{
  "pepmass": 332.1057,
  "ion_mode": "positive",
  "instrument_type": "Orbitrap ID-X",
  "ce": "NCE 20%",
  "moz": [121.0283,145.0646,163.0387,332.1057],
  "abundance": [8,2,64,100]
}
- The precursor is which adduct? [M+H]+
- So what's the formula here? C16H17N3O3S
- Top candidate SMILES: CC(=O)Oc1cccc(C(=O)Nc2nnc(C3CCCC3)s2)c1
